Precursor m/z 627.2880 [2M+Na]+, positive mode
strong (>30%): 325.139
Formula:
C14H18N6O2
Precursor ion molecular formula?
C28H36N12NaO4+
Major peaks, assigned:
325.139 C14H18N6NaO2+
Instrument:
Bruker timsTOF Pro 2
Which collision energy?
20/40/60 eV combined
Collision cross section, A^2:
238.3
